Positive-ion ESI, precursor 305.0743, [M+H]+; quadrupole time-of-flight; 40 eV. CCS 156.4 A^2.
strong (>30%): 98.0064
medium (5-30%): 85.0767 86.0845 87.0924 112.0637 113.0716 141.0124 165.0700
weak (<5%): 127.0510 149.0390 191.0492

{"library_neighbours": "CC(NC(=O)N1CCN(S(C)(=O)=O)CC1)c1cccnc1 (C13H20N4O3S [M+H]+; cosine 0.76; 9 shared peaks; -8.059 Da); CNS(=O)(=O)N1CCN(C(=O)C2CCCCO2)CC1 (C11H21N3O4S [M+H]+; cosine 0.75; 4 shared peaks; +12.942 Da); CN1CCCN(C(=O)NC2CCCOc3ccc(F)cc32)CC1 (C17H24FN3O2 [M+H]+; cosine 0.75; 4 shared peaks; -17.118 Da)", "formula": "C10H16N4O3S2", "precursor_ion": "C10H17N4O3S2+", "smiles": "CS(=O)(=O)N1CCN(C(=O)NCc2nccs2)CC1"}
